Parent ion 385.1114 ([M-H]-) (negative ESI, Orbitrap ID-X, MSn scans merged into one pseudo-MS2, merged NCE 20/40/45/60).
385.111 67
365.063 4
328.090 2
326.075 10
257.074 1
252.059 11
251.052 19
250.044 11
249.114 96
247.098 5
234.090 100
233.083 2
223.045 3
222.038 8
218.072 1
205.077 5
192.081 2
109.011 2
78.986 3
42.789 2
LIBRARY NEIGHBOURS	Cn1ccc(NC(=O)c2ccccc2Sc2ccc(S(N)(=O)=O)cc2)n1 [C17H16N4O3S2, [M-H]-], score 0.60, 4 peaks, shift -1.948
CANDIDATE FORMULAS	C13H23F5O5S (+0.1 ppm), C10H22ClF3N4O6 (+1.8 ppm), C21H20ClFN2O2 (-2.7 ppm), C22H18N4OS (-3.8 ppm), C14H20ClFN8S (-4.5 ppm); 72 CHNOPSFCl formulas within 5 ppm
FORMULA	C22H18N4OS
FRAGMENTS	326.075 C20H12N3S-, 252.059 C14H10N3S-, 250.044 C14H8N3S-, 205.077 C14H9N2-
SMILES	CNC(=O)c1ccccc1Sc1ccc2c(C=Cc3ccccn3)n[nH]c2c1
NAME	Axitinib
